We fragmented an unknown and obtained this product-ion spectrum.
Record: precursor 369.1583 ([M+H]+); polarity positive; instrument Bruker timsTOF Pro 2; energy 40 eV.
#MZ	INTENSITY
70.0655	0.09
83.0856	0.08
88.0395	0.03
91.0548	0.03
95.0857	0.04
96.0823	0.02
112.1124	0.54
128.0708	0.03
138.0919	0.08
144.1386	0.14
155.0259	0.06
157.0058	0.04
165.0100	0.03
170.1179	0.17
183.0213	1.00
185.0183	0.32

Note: [M+H]+ assumed; M = 369.1583 - 1.0073 = 368.1510 Da.
Accurate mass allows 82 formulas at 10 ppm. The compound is C18H25ClN2O4 (+2.0 ppm, 7 rings plus double bonds).
Assign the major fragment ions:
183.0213 C9H8ClO2+, loss of C9H18N2O2
170.1179 C9H16NO2+, loss of C9H10ClNO2
157.0058 C7H6ClO2+, loss of C11H20N2O2
155.0259 C8H8ClO+, loss of C10H18N2O3
144.1386 C8H18NO+, loss of C10H8ClNO3
138.0919 C8H12NO+, loss of C10H14ClNO3
112.1124 C7H14N+, loss of C11H12ClNO4
83.0856 C6H11+, loss of C12H15ClN2O4
70.0655 C4H8N+, loss of C14H18ClNO4
Solution: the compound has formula C18H25ClN2O4 and SMILES COC1CCN(C(=O)NCc2cc(Cl)c3c(c2)OCCO3)CC1(C)C.
